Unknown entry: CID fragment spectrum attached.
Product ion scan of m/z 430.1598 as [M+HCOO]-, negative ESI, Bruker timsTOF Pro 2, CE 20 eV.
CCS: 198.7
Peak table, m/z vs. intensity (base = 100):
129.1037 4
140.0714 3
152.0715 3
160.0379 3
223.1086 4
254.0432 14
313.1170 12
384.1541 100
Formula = C18H22F3N3O3
Smiles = c1ccc(N2CC(C(=O)N(CC)CC(=O)NCC)CC2=O)cc1C(F)(F)F
